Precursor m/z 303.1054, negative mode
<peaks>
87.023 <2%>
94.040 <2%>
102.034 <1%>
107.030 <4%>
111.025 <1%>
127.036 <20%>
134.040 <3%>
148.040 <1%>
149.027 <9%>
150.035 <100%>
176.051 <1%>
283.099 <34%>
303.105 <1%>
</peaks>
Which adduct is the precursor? [M-H]-
Which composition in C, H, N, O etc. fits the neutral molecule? C15H14F2N4O
Which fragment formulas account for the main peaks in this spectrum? 283.099 C15H12FN4O-; 107.030 C7H4F-
Which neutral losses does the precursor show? FH (hydrogen fluoride) to 283.099
Predicted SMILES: O=C(Cc1ccc(F)cc1F)NC1CN(c2cnccn2)C1
Instrument: Orbitrap ID-X
Energy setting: stepped or merged NCE 15/20/60
